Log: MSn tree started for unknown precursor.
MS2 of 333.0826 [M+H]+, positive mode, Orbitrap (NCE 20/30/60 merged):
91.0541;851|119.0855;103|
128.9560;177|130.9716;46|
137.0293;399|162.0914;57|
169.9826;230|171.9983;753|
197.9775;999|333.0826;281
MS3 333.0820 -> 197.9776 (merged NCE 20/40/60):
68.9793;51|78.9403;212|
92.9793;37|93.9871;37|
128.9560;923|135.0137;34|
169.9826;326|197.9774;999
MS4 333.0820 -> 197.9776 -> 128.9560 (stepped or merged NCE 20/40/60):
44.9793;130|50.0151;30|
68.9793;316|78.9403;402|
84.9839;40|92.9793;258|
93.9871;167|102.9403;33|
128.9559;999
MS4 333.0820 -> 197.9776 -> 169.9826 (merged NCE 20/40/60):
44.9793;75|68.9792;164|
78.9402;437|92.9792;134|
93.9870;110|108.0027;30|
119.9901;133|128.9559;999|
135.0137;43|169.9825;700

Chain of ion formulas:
C17H18ClN2OS+ -(C9H13N)-> C8H5ClNOS+ -(CO)-> C7H5ClNS+
1. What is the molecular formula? C17H17ClN2OS
2. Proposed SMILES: CC(CNC(=O)c1cc2sc(Cl)cc2n1C)c1ccccc1
